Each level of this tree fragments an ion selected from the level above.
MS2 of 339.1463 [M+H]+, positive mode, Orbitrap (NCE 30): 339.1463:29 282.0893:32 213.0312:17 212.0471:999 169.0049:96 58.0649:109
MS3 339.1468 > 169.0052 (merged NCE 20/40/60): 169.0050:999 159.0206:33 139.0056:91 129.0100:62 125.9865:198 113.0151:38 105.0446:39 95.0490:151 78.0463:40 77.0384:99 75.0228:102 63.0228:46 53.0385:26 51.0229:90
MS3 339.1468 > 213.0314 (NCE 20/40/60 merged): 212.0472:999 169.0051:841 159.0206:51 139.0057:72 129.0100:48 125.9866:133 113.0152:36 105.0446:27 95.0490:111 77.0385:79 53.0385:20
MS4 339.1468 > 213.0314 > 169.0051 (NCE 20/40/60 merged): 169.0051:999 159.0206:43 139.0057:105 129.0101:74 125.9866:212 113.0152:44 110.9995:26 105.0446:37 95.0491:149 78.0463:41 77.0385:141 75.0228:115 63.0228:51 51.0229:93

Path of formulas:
C17H24ClN2O3+ -(C9H18N2O)-> C8H6ClO2+
C17H24ClN2O3+ -(C7H14N2)-> C10H10ClO3+ -(C2H4O)-> C8H6ClO2+
1. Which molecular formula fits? C17H23ClN2O3
2. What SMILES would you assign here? CCN1CCC2(CC1)OCCN2C(=O)c1ccc(OC)c(Cl)c1
3. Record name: 4-(3-chloro-4-methoxybenzoyl)-8-ethyl-1-oxa-4,8-diazaspiro[4.5]decane
